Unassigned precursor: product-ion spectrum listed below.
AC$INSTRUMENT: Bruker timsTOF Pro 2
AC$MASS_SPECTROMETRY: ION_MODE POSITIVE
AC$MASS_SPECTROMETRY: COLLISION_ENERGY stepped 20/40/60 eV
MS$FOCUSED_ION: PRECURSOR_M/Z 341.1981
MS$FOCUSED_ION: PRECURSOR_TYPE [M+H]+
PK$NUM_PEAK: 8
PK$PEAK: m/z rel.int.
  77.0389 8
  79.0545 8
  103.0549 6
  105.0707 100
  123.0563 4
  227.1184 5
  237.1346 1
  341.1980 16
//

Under [M+H]+, neutral M equals 341.1981 - 1.0073 = 340.1908 Da.
Of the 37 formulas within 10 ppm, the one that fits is C19H24N4O2 (+2.6 ppm, RDBE 10).
Major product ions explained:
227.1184 C14H15N2O+, loss of C5H10N2O
105.0707 C8H9+, loss of C11H16N4O2
103.0549 C8H7+, loss of C11H18N4O2
79.0545 C6H7+, loss of C13H18N4O2
77.0389 C6H5+, loss of C13H20N4O2; phenyl
Fragment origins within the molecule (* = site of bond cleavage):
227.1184 *C(=O)c1c(C)nn(Cc2ccc(C)cc2)c1C
105.0707 *Cc1ccc(C)cc1
103.0549 *Cc1ccc(C)cc1
79.0545 *c1ccc(*)cc1
Formula C19H24N4O2 - structure Cc1ccc(Cn2nc(C)c(C(=O)N3CCNC(=O)CC3)c2C)cc1.
